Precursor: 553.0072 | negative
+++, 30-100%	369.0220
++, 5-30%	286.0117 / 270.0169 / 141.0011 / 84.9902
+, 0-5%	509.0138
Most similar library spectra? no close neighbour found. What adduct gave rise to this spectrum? [M-H]-. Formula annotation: C21H13ClF6N2O5S. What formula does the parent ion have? C21H12ClF6N2O5S-. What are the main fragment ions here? 141.0011 C6H5O2S-; 84.9902 CF3O-. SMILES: OC(=O)c1ccc(S(=O)(=O)N(Cc2ccc(OC(F)(F)F)cc2)c2ncc(C(F)(F)F)cc2Cl)cc1. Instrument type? Orbitrap ID-X. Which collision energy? 30% (normalized).
